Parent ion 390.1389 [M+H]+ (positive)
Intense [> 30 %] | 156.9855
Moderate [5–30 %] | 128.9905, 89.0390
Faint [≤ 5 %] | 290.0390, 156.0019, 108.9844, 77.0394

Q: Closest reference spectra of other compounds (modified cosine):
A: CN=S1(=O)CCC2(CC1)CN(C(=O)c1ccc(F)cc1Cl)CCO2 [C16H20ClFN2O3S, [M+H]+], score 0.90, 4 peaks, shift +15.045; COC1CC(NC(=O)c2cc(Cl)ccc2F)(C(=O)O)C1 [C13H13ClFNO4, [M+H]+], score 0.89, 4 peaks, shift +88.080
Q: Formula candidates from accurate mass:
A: C11H24ClN5O8 (+0.7 ppm), C11H20N9O5P (-2.3 ppm), C20H21ClFN3O2 (+2.5 ppm), C20H23NO5S (+5.0 ppm), C14H21F5N3O2P (+6.3 ppm); 112 CHNOPSFCl formulas within 10 ppm
Q: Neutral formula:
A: C20H21ClFN3O2
Q: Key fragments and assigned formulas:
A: 156.9855 C7H3ClFO+, 128.9905 C6H3ClF+, 89.0390 C7H5+
Q: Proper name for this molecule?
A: 3-chloro-4-fluoro-N-{[4-(4-methylpiperazine-1-carbonyl)phenyl]methyl}benzamide
Q: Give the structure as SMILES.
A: CN1CCN(C(=O)c2ccc(CNC(=O)c3ccc(F)c(Cl)c3)cc2)CC1
Q: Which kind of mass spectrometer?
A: Bruker timsTOF Pro 2
Q: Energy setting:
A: 60 eV
Q: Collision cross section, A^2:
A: 207.7
